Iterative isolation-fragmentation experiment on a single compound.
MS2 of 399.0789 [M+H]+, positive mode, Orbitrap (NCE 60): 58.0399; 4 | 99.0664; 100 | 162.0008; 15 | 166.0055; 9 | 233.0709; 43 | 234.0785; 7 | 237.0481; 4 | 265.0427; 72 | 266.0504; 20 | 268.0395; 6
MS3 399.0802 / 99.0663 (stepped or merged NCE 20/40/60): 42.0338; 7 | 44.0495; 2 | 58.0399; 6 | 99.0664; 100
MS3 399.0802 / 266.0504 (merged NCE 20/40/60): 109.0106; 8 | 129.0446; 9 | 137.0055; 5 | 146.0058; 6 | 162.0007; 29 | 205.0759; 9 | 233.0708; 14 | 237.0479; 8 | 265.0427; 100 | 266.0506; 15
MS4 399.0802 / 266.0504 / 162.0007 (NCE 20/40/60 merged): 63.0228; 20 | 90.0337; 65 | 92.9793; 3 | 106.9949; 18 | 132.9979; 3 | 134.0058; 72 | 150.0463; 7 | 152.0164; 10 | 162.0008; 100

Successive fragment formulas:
C18H16ClN6OS+, minus C15H9ClN2OS gives C3H7N4+
1. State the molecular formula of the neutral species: C18H15ClN6OS
2. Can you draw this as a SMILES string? n1(-c2ccccc2Cl)c(CSc2nnc(C)n2N)nc2ccccc2c1=O
